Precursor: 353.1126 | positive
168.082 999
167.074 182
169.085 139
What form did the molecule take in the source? [M+H]+. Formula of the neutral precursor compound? C20H17FN2OS. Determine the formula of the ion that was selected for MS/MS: C20H18FN2OS+. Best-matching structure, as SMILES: O=C(CSc1ccc(F)cc1)NC(c1ccccc1)c1ccccn1. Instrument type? Bruker timsTOF Pro 2. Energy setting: 40 eV. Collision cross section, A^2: 178.1.
